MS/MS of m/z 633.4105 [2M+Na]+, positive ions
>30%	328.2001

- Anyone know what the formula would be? C17H27N3O2
- What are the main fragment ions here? 328.2001 C17H27N3NaO2+
- MS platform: Bruker timsTOF Pro 2
- CE: 20 eV
- CCS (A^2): 256.1
